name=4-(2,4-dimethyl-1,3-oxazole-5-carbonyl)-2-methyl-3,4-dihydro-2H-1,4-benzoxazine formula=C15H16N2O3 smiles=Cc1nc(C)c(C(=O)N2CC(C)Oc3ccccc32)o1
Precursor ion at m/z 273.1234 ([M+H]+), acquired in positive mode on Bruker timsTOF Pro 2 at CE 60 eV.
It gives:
77.0387 / 392 | 91.0545 / 289 | 93.0338 / 355 | 117.0577 / 349 | 118.0626 / 273 | 120.0448 / 999 | 133.0528 / 637 | 146.0608 / 346
